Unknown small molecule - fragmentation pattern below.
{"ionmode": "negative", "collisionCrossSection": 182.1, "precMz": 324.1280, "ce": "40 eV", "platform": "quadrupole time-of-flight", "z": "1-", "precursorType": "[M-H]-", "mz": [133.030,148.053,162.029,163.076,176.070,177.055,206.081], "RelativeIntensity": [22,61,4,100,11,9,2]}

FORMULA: C16H23NO4S
RDBE: 6
SMILES: COc1ccc2c(c1)OCC(C(=O)NC(CCO)CSC)C2
